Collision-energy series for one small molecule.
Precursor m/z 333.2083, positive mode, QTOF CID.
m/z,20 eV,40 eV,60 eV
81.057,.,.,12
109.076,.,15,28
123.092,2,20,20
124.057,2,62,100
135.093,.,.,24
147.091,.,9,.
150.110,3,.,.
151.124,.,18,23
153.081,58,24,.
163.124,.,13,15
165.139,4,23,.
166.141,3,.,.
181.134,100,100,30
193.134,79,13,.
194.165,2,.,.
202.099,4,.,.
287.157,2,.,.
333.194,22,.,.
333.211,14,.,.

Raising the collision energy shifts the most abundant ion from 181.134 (C10H17N2O+) to 124.057 (C7H7FN+).
Which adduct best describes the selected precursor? [M+H]+. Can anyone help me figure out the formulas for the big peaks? 193.134 C11H17N2O+; 181.134 C10H17N2O+; 165.139 C10H17N2+; 153.081 C8H10FN2+; 124.057 C7H7FN+; 123.092 C7H11N2+; 109.076 C6H9N2+. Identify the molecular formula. C18H25FN4O. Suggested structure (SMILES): c1(C)nn(C)c(C)c1C1OCCC1CNC(C)c1ccc(F)cn1. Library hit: [1-(5-fluoropyridin-2-yl)ethyl]({[(2S,3R)-2-(1,3,5-trimethyl-1H-pyrazol-4-yl)oxolan-3-yl]methyl})amine.
